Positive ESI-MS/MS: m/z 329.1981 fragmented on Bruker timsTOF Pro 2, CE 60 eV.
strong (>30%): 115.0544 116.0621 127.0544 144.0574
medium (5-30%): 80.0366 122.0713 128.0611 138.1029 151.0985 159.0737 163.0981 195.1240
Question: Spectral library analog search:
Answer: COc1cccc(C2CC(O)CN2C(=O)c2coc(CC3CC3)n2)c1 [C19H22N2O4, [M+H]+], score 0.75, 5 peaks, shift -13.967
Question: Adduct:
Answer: [M+H]+
Question: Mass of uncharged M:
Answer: 328.1899
Question: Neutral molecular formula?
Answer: C18H24N4O2
Question: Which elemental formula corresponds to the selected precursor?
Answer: C18H25N4O2+
Question: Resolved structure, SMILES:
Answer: CCc1nnc(N2CC(O)CC2c2cccc(OC)c2)nc1CC
